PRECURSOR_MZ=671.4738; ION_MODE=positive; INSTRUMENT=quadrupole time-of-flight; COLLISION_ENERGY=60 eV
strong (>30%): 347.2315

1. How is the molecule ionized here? [2M+Na]+
2. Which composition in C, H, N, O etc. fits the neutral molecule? C18H32N2O3
3. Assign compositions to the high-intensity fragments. 347.2315 C18H32N2NaO3+
4. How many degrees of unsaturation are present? 4
